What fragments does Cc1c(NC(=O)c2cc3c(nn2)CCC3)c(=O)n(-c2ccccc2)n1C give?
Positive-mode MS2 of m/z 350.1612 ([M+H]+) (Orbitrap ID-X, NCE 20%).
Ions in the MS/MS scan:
350.161 ... 1.000 [C19H20N5O2+] | 229.109 ... 0.156 |
83.060 ... 0.103 [C4H7N2+] | 121.076 ... 0.062 [C7H9N2+] |
186.103 ... 0.038 [C11H12N3+] | 332.151 ... 0.029 [C19H18N5O+] |
56.049 ... 0.022 | 165.066 ... 0.020
